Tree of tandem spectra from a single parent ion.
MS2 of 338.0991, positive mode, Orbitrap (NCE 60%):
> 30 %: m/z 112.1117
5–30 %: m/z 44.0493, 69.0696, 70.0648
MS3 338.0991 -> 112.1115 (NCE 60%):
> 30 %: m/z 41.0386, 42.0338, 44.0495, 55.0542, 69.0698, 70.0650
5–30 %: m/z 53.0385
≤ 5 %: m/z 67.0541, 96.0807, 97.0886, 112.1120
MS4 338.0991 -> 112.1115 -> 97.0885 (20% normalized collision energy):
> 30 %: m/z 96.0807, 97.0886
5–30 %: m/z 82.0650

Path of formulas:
C15H20N3O2S2+ -(C8H6N2O2S2)-> C7H14N+ -(CH3)-> C6H11N+
ADDUCT	[M+H]+
FORMULA	C15H19N3O2S2
SMILES	CC1CCN(Cc2nnc(SCC(=O)c3cccs3)o2)CC1
